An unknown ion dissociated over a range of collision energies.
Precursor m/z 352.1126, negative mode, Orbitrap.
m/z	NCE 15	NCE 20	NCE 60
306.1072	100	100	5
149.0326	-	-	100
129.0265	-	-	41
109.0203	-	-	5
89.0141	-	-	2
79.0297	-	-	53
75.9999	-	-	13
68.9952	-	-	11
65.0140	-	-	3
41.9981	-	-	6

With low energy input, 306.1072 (C12H15F3N3O3-) is the prominent product ion; with high energy input, 149.0326 (C5H4F3N2-) is.
What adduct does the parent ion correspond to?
[M+HCOO]-
Q: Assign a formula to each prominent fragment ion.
306.1072 C12H15F3N3O3-; 149.0326 C5H4F3N2-; 129.0265 C5H3F2N2-; 79.0297 C4H3N2-; 68.9952 CF3-
Top-ranked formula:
C12H16F3N3O3
Annotation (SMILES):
Cc1c(C(=O)NC2(CCO)CCOC2)n[nH]c1C(F)(F)F
